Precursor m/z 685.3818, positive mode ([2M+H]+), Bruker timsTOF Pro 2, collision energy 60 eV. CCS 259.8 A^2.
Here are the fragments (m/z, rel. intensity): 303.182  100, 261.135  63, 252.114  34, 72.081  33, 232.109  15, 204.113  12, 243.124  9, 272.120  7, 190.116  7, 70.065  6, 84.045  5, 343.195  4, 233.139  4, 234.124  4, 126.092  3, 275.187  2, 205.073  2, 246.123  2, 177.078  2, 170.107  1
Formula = C16H24F2N4O2
Precursor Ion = C32H49F4N8O4+
Diagnostic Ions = 70.065 = pyrrolinium (proline/pyrrolidine immonium)
Groups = amide, lactam, pyrazole
Smiles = CC(C)Cn1cc(NC(=O)C2CC(=O)N(C(C)C)C2)c(C(F)F)n1
